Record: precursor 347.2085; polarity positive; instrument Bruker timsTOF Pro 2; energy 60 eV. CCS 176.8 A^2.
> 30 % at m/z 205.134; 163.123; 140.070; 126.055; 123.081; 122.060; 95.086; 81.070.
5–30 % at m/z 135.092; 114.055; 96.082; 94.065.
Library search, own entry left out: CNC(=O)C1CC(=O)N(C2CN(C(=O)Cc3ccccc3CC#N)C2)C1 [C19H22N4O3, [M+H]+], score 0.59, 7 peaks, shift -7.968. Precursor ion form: [M+H]+. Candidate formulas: C11H26N10OS (+0.1 ppm), C18H26N4O3 (+2.1 ppm), C12H28F2N4O5 (-4.5 ppm), C13H27ClN8O (+4.6 ppm), C17H30O7 (+6.0 ppm); 28 CHNOPSFCl formulas within 10 ppm. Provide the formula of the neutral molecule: C18H26N4O3. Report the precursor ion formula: C18H27N4O3+. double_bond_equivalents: 8. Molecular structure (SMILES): CNC(=O)C1CC(=O)N(C2CN(C(=O)CC3(C#N)CCCCC3)C2)C1.
